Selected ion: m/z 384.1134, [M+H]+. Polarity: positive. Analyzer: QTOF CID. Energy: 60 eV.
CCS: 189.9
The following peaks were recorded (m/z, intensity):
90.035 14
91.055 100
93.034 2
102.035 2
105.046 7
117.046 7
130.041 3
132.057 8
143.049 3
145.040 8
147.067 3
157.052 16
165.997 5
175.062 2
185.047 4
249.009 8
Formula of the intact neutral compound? C18H17N5O3S. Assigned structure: S1(=O)(=O)Nc2nc(C(=O)NCC(C)c3ccccc3)nn2-c2ccccc21.
